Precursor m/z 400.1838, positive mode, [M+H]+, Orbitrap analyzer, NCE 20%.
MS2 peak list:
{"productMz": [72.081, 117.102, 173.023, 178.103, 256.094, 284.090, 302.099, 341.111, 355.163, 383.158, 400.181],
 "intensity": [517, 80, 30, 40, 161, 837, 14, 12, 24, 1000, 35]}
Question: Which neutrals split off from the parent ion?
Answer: H3N (ammonia) to 383.158
Question: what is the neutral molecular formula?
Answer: C19H24F3N3O3
Question: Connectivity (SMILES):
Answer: CC(C)N(CC(N)=O)C(=O)C1CCN(C(=O)c2ccc(C(F)(F)F)cc2)CC1
